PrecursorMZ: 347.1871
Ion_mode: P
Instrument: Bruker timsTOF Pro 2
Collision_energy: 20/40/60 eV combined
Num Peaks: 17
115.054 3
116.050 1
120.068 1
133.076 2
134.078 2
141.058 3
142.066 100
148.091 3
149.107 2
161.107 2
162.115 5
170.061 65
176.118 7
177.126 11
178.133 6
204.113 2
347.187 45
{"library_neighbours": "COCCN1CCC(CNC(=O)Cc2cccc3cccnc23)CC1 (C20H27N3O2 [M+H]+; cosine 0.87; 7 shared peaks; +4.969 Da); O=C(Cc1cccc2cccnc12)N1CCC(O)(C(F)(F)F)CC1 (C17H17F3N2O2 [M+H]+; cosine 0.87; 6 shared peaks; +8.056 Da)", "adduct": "[M+H]+", "formula": "C21H22N4O", "precursor_ion": "C21H23N4O+", "rdbe": "13", "smiles": "c1cc(CNC(=O)Cc2cccc3cccnc23)cc(N2CCCC2)n1"}
